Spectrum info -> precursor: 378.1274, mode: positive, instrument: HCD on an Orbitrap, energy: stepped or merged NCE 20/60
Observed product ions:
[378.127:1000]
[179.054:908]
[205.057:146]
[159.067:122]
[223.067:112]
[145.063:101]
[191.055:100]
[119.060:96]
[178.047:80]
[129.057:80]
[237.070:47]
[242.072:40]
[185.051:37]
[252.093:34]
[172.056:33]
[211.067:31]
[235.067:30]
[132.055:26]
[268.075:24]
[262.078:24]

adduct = [M+H]+
neutral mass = 377.1200
precursor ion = C19H14F2N7+
fragments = 179.054 C10H7F2N+, 178.047 C10H6F2N+
formula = C19H13F2N7
rdbe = 16
class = Organoheterocyclic compounds / Quinolines and derivatives
groups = benzene ring, pyridine, pyrazole
smiles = Cn1cc(-c2ccc3nnc(C(F)(F)c4ccc5ncccc5c4)n3n2)cn1
